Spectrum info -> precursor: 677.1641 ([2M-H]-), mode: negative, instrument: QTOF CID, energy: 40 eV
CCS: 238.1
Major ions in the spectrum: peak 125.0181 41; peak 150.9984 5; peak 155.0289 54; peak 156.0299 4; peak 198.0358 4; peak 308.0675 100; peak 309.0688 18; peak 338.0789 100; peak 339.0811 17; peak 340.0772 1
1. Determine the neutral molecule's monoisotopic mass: 339.0853
2. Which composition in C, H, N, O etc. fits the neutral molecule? C15H15F2N3O2S
3. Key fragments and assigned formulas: 308.0675 C14H12F2N3OS-, 155.0289 C6H7N2OS-, 125.0181 C5H5N2S-
4. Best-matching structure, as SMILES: O=C(NCCc1cc(F)ccc1F)Nc1nc2c(s1)COCC2
